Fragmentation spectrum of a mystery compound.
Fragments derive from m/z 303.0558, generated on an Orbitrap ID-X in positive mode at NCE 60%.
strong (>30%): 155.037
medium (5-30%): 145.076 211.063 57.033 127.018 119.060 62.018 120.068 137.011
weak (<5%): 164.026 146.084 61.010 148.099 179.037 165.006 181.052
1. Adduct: [M+H]+
2. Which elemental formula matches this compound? C12H15ClN2O3S
3. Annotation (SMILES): CCC(=O)Nc1ccc(Cl)c(N2CCCS2(=O)=O)c1
